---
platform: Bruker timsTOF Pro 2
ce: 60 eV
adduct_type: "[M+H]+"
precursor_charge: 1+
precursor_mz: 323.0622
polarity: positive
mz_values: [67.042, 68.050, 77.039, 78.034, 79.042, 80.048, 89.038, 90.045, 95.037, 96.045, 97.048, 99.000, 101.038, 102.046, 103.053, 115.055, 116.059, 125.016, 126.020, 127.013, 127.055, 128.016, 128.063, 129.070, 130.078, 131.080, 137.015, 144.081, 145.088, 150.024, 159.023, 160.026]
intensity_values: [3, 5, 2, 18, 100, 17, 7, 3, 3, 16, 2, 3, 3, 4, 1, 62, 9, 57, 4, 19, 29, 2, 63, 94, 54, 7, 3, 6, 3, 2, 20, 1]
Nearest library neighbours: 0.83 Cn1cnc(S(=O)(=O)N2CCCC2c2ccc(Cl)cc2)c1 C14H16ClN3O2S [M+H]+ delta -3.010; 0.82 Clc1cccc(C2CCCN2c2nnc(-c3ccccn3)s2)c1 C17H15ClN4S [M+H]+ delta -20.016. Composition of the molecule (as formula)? C15H15ClN2O2S. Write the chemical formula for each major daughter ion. 129.070 C10H9+; 128.063 C10H8+; 125.016 C7H6Cl+; 115.055 C9H7+; 79.042 C5H5N+. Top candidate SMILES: O=S(=O)(NC(c1ccc(Cl)cc1)C1CC1)c1cccnc1.
